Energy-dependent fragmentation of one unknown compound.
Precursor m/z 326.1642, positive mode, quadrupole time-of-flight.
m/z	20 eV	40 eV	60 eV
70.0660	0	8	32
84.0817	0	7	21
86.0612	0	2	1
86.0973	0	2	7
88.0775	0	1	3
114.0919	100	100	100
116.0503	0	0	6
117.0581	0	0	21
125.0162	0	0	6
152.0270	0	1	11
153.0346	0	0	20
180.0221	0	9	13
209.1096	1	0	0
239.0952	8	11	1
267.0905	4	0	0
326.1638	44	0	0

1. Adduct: [M+H]+
2. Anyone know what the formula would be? C16H24ClN3O2
3. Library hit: 3-chloro-N-ethyl-N-methyl-4-{[2-(morpholin-4-yl)ethyl]amino}benzamide
4. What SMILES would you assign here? CCN(C)C(=O)c1ccc(NCCN2CCOCC2)c(Cl)c1
